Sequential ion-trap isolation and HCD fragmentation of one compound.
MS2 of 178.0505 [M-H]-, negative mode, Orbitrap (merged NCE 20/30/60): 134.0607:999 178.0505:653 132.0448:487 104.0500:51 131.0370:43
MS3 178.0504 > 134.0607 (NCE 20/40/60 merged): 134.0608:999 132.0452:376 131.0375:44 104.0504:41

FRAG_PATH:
C9H8NO3- -(CO2)-> C8H8NO-
Formula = C9H9NO3
Class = Organoheterocyclic compounds / Pyridines and derivatives
Smiles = O=C(O)c1cc2c([nH]c1=O)CCC2
Name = 2-hydroxy-6,7-dihydro-5H-cyclopenta[b]pyridine-3-carboxylic acid
